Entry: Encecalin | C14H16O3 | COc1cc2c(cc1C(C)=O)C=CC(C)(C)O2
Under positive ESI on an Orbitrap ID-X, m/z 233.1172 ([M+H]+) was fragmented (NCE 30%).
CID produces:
# mass | rel_int (%)
191.107 | 100
233.118 | 92
43.018 | 51
215.107 | 46
176.084 | 13
197.096 | 10
175.076 | 9
203.070 | 9
187.112 | 6
200.084 | 6
169.101 | 5
145.065 | 5
190.099 | 4
173.060 | 3
149.060 | 3
163.112 | 3
161.060 | 2
187.076 | 2
173.097 | 2
159.080 | 2
